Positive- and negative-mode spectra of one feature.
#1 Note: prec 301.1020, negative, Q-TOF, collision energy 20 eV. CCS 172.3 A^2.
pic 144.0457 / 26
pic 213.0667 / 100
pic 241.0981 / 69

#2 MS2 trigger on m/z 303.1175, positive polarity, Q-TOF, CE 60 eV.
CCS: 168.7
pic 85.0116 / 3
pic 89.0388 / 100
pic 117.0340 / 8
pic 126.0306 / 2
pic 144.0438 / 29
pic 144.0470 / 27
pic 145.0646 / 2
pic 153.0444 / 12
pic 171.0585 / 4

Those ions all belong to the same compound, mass 302.1093 from 301.1020 as [M-H]-, 302.1102 from 303.1175 as [M+H]+.
- Based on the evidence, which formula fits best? C16H18N2O2S
- Exercise: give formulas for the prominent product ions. from the [M-H]- precursor, 241.0981 C14H13N2O2-; 213.0667 C12H9N2O2-; 144.0457 C9H6NO-
- Structure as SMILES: C1CSC(CCC)N1C(=O)c1cc2ccccc2c(=O)[nH]1
